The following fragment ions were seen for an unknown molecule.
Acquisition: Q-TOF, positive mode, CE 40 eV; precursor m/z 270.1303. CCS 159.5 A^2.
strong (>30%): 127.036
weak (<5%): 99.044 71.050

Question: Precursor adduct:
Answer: [M+H]+
Question: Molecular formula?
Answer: C14H17F2NO2
Question: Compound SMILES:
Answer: CCC(NC(=O)C1CCOC1)c1cc(F)ccc1F
